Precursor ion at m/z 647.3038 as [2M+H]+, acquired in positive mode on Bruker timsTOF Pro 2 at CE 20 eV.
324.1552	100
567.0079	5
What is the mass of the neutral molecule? 323.1481. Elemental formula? C15H21N3O5.
